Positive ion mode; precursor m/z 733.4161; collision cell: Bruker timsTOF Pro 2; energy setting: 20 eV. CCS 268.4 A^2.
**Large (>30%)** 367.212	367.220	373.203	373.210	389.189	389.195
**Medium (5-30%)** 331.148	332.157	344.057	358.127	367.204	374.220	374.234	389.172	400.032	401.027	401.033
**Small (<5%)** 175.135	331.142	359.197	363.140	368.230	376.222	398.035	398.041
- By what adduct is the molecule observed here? [2M+H]+
- Determine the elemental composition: C21H26N4O2
- Which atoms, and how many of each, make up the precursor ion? C42H53N8O4+
